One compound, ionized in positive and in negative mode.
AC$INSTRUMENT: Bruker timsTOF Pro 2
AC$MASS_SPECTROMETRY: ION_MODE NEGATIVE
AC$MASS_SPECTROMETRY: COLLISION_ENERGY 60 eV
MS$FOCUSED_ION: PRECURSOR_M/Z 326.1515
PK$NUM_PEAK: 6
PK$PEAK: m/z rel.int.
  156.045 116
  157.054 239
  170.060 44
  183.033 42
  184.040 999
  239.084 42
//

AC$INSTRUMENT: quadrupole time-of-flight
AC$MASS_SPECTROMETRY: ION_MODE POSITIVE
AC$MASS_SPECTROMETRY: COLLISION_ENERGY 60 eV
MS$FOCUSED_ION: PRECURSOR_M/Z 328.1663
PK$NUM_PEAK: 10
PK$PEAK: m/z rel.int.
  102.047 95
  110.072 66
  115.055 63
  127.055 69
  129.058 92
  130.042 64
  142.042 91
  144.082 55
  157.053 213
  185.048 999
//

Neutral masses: 327.1588 from 326.1515 as [M-H]-; 327.1590 from 328.1663 as [M+H]+.
1. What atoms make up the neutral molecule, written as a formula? C18H21N3O3
2. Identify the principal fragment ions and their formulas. from the [M-H]- precursor, 239.084 C14H11N2O2-; 184.040 C11H6NO2-; 183.033 C11H5NO2-; 157.054 C10H7NO-; 156.045 C10H6NO-
3. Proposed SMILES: COc1ccccc1-c1c[nH]cc1C(=O)N1CCN(C(C)=O)CC1
